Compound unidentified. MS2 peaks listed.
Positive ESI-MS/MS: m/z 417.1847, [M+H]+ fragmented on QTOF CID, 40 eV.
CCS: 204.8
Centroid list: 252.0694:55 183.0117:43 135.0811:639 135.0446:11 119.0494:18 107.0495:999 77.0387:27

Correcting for [M+H]+, the parent compound comes out at 417.1847 - 1.0073 = 416.1774 Da.
Searched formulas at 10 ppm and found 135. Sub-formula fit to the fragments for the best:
C20H22F2N6O2 +0.5 ppm, 100%
C15H28N8O2S2 -0.6 ppm, 100%
C22H28N2O4S +1.1 ppm, 100%
C14H24N8O7 +1.5 ppm, 100%
C23H24N6S -2.1 ppm, 100%
Fragment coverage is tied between C22H28N2O4S and C14H24N8O7; the assignment is C22H28N2O4S (+1.1 ppm, RDBE 10).
Fragment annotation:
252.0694 C12H14NO3S+, loss of C10H15NO
183.0117 C8H7O3S+, loss of C14H22N2O
135.0811 C9H11O+, loss of C13H18N2O3S
107.0495 C7H7O+, loss of C15H22N2O3S; hydroxybenzyl
So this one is N-[(4-ethoxyphenyl)methyl]-N,2-dimethyl-5-(pyrrolidine-1-sulfonyl)benzamide, C22H28N2O4S, with SMILES CCOc1ccc(CN(C)C(=O)c2cc(S(=O)(=O)N3CCCC3)ccc2C)cc1.
